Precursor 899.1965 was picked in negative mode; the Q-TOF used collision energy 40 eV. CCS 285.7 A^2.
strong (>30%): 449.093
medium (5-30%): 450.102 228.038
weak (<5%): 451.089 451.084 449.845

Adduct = [2M-H]-
Neutral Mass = 450.1016
Formula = C21H23ClN2O5S
